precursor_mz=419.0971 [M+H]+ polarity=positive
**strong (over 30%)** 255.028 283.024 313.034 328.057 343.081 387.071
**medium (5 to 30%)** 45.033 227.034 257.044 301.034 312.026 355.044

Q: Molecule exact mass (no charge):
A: 418.0900
Q: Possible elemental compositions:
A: C14H22ClF6O3P (-0.3 ppm), C20H18O10 (-0.4 ppm), C12H22N2O12S (+1.1 ppm), C13H18N6O8S (-2.1 ppm), C13H14F3N8O3P (+4.7 ppm); 130 CHNOPSFCl formulas within 5 ppm
Q: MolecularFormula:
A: C20H18O10
Q: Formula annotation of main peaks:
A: 387.071 C19H15O9+; 355.044 C18H11O8+; 343.081 C18H15O7+; 328.057 C17H12O7+; 313.034 C16H9O7+
Q: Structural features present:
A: ester; methoxy; benzene ring
Q: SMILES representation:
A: COC(=O)c1cc(OC)c2c(c1-c1c(C(=O)OC)cc(OC)c3c1OCO3)OCO2
Q: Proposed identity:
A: Bifendate
Q: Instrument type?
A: Orbitrap ID-X, MSn scans merged into one pseudo-MS2
Q: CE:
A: merged NCE 15/20/40/60
